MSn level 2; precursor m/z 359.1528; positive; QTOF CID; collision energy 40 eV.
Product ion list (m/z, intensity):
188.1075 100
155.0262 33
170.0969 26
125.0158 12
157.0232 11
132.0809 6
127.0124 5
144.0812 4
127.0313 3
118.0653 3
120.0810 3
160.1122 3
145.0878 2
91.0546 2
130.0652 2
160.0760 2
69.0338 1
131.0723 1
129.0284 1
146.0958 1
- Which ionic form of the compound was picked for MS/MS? [M+H]+
- Determine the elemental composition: C20H23ClN2O2
- What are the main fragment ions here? 188.1075 C12H14NO+; 170.0969 C12H12N+; 155.0262 C8H8ClO+; 144.0812 C10H10N+; 132.0809 C9H10N+; 127.0313 C7H8Cl+; 125.0158 C7H6Cl+; 118.0653 C8H8N+
- Structure, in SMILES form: c1(Cl)cccc(OC)c1CNC(C)c1cccc(N2CCCC2=O)c1
